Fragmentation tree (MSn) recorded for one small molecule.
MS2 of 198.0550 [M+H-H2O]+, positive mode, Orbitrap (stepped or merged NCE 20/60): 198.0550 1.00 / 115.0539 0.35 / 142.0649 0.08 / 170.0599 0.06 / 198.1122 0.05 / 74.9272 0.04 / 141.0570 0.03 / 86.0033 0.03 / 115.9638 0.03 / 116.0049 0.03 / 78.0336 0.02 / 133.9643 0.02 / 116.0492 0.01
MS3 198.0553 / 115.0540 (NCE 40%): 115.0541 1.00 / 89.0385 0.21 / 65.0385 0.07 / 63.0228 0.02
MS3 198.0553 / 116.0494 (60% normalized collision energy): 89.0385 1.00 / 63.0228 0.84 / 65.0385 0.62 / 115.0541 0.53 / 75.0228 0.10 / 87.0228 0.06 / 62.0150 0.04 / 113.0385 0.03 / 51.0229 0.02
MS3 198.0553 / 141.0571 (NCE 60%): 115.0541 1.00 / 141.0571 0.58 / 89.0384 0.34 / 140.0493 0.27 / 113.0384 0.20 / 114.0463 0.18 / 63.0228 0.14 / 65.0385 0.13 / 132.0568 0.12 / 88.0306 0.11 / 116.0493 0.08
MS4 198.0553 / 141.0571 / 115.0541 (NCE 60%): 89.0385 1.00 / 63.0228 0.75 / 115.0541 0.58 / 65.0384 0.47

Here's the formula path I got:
C12H8NO2+, minus C2HO2 gives C10H7N+, minus CN gives C9H7+
{"formula": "C12H9NO3", "smiles": "O=C(O)c1ncccc1Oc1ccccc1"}
